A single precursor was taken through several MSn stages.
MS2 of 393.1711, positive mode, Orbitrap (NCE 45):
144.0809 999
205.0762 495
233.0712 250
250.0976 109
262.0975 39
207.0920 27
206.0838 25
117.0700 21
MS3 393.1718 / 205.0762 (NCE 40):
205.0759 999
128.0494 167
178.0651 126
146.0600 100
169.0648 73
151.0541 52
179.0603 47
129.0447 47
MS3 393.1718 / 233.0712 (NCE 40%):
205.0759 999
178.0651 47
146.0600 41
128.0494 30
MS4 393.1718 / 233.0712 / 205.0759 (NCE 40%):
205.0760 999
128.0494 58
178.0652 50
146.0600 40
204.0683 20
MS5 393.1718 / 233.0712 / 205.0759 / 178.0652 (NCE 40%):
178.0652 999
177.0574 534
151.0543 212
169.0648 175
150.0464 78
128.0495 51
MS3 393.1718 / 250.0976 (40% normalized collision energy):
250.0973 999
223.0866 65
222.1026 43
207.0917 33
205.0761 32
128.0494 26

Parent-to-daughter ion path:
C25H21N4O+, minus C11H12N2O gives C14H9N2+
C25H21N4O+, minus C10H12N2 gives C15H9N2O+, minus CO gives C14H9N2+, minus CHN gives C13H8N+
C25H21N4O+, minus C10H9N gives C15H12N3O+
{"adduct": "[M+H]+", "formula": "C25H20N4O", "smiles": "O=C(NCCc1c[nH]c2ccccc12)c1cc(-c2cccnc2)nc2ccccc12"}
